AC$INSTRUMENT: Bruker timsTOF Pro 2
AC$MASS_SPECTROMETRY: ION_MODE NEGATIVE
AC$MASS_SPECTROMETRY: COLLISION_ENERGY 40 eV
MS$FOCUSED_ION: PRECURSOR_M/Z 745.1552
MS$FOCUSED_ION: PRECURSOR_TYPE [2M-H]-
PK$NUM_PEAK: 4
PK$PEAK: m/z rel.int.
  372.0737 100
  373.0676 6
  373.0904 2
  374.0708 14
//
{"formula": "C16H15ClF3N3O2"}
